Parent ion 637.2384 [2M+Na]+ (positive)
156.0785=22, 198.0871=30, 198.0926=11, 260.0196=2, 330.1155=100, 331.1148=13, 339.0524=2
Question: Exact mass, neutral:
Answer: 307.1242
Question: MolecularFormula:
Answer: C16H21NO3S
Question: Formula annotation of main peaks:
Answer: 198.0926 C8H17NNaOS+; 198.0871 C11H13NNaO+; 156.0785 C9H11NNa+
Question: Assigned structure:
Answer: O=C(CS(=O)(=O)C1CCCC1)NC1CC1c1ccccc1
Question: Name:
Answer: 2-(cyclopentanesulfonyl)-N-(2-phenylcyclopropyl)acetamide
Question: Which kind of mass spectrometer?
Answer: Bruker timsTOF Pro 2
Question: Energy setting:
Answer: 60 eV
Question: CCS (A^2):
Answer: 244.6
